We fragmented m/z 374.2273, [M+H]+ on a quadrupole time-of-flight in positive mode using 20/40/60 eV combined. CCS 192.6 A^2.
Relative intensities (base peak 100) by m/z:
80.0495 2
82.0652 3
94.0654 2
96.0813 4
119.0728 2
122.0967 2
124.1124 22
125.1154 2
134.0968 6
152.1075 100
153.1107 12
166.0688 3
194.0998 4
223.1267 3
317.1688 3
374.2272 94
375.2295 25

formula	C21H31N3OS
smiles	O=C(C1CCN(C2CC2)CC1)N1CCCC(c2nc3c(s2)CCCC3)C1
